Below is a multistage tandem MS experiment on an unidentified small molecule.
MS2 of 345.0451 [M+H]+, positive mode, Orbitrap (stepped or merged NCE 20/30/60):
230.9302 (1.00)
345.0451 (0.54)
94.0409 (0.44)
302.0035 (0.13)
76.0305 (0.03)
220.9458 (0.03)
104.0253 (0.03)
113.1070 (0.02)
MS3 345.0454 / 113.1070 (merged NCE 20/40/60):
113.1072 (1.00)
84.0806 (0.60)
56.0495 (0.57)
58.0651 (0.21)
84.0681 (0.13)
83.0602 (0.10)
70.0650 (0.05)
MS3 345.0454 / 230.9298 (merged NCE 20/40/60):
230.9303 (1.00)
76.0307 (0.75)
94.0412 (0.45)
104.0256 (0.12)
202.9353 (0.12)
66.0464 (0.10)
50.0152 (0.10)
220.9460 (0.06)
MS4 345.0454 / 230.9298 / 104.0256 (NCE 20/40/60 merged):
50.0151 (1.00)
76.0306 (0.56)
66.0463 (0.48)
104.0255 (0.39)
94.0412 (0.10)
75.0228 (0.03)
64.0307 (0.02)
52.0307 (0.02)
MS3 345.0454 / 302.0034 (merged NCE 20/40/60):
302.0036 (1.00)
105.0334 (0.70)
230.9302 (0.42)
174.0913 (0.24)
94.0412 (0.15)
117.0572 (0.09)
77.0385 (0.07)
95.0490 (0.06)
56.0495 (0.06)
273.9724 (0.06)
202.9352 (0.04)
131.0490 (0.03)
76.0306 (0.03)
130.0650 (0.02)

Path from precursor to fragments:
C13H18IN2O+, minus C7H5IO gives C6H13N2+
C13H18IN2O+, minus C6H14N2 gives C7H4IO+, minus I gives C7H4O+
C13H18IN2O+, minus C2H5N gives C11H13INO+
Formula	C13H17IN2O
Smiles	c1cccc(I)c1C(=O)N1CCN(CC)CC1
